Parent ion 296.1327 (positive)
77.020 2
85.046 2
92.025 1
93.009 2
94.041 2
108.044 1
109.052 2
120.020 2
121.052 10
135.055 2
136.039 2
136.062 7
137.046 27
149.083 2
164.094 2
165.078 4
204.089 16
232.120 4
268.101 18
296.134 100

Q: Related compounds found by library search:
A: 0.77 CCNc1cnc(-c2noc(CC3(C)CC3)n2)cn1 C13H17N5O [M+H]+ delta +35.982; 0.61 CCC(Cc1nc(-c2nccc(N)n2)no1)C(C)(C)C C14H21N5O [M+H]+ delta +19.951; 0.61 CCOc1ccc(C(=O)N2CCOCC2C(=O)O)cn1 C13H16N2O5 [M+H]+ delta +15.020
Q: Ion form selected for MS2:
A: [M+H]+
Q: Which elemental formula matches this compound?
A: C13H15F2N5O
Q: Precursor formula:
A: C13H16F2N5O+
Q: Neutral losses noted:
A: C2H4 (ethylene) to 268.101
Q: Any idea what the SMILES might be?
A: CCNc1cnc(-c2noc(CC3CC(F)(F)C3)n2)cn1
Q: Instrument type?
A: Bruker timsTOF Pro 2
Q: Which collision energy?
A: stepped 20/40/60 eV
Q: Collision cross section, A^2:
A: 177.6
